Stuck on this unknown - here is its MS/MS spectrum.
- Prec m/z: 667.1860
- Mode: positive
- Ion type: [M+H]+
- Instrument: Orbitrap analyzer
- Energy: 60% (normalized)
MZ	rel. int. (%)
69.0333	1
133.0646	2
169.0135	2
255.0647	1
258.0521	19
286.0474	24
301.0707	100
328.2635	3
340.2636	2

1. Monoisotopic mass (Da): 666.1796
2. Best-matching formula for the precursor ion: C30H35O17+
3. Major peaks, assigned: 301.0707 C16H13O6+; 286.0474 C15H10O6+; 258.0521 C14H10O5+
4. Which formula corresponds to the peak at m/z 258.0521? C14H10O5+
5. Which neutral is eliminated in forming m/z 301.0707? C14H22O11
6. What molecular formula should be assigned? C30H34O17
7. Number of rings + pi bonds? 14
8. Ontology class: Phenylpropanoids and polyketides > Flavonoids > Flavonoid glycosides
9. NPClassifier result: Shikimates and Phenylpropanoids / Flavonoids
10. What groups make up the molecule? ester, phenol, alcohol, methoxy, glycoside, benzene ring
11. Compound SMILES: COc1ccc(-c2cc(=O)c3c(O)cc(OC4OC(CO)C(O)C(O)C4OC4OC(COC(C)=O)C(O)C(O)C4O)c(O)c3o2)cc1
12. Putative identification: 7-[2-O-(6-O-Acetyl-beta-D-allopyranosyl)-beta-D-glucopyranosyloxy]-5,8-dihydroxy-4'-methoxyflavone
13. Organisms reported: Stachys recta, Stachys palaestina, Stachys germanica, Stachys byzantina and others
